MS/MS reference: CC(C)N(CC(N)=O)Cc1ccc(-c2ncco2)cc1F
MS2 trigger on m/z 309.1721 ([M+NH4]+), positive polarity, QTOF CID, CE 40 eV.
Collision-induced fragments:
89.0391 2 C7H5+
95.0608 21 C5H7N2+
108.0813 2
116.0497 49 C8H6N+
121.0762 2
144.0447 100 C9H6NO+
149.1076 8
192.1135 11
Ion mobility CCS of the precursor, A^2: 172.8
